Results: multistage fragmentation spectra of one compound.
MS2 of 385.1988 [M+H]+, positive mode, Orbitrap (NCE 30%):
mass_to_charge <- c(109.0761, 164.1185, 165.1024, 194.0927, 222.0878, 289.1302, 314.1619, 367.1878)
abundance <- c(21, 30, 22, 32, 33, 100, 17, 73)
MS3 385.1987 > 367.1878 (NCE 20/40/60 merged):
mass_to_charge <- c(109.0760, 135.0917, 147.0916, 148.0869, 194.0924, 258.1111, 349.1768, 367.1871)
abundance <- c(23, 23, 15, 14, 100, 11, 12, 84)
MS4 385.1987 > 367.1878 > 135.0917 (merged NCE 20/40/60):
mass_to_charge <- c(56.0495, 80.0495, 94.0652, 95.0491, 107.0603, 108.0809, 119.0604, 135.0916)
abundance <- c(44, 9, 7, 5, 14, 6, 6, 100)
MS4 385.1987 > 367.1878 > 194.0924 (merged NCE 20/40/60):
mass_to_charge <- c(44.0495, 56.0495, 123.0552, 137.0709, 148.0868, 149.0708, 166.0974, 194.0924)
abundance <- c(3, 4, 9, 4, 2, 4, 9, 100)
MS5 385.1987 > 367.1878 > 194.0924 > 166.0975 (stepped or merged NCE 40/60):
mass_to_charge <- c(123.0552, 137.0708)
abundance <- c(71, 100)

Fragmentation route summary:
C19H25N6O3+ -(H2O)-> C19H23N6O2+ -(C11H12N4O2)-> C8H11N2+
C19H25N6O3+ -(H2O)-> C19H23N6O2+ -(C10H11N3)-> C9H12N3O2+ -(CO)-> C8H12N3O+
FORMULA	C19H24N6O3
SMILES	Cc1c(C2OCCC2NC(=O)c2cc(N3CCNC(=O)C3)ccn2)cnn1C
